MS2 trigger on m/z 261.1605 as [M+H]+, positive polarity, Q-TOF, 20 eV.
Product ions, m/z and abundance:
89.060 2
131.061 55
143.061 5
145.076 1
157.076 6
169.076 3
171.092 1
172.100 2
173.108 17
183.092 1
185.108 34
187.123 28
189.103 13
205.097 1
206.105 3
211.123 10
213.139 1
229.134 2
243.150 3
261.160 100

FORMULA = C15H20N2O2
SMILES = COCC1CN(c2ccc(C#N)cc2)CC(C)(C)O1
NAME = 4-[6-(methoxymethyl)-2,2-dimethylmorpholin-4-yl]benzonitrile
